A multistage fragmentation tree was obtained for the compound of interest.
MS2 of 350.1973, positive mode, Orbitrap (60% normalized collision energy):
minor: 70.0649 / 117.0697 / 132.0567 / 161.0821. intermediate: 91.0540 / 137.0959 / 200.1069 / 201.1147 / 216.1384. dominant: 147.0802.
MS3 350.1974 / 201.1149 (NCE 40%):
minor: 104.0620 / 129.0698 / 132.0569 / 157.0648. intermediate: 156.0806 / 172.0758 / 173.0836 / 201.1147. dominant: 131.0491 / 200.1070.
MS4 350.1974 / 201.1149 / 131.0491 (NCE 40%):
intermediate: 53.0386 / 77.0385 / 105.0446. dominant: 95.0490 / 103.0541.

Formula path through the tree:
C20H24N5O+, minus C7H9N4 gives C13H15NO+, minus C4H8N gives C9H7O+
Adduct: [M+H]+
Formula: C20H23N5O
Name: 1-[4-(propan-2-yl)benzoyl]-4-{[1,2,4]triazolo[4,3-a]pyridin-5-yl}piperazine
Smiles: CC(C)c1ccc(C(=O)N2CCN(c3cccc4nncn34)CC2)cc1
